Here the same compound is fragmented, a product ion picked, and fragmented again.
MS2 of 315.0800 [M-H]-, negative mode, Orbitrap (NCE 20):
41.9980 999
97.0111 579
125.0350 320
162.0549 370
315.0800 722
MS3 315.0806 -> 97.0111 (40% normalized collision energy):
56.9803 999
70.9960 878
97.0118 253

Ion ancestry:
C16H15N2O3S- -(C11H10N2O3)-> C5H5S-
Formula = C16H16N2O3S
Smiles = Cc1csc(C(=O)NCc2ccc(-c3c(C)noc3C)o2)c1
